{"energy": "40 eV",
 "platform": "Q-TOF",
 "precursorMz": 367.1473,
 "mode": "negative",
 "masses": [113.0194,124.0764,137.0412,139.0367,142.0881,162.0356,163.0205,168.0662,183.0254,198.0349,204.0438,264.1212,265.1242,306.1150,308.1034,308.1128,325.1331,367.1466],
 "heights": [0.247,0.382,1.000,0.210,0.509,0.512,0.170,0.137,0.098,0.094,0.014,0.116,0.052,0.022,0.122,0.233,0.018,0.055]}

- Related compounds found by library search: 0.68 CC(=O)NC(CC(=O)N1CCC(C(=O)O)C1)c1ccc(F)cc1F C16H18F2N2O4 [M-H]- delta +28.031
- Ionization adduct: [M-H]-
- Formulas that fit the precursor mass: C18H22F2N2O4 (-0.5 ppm), C14H26F5O3P (+1.6 ppm), C14H18F2N8O2 (+6.8 ppm), C19H20F4N2O (+9.2 ppm); 80 CHNOPSFCl formulas within 10 ppm
- Predicted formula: C18H22F2N2O4
- formula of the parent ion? C18H21F2N2O4-
- SMILES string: CC(=O)NC(CC(=O)NC1CCC(C(=O)O)CC1)c1ccc(F)cc1F
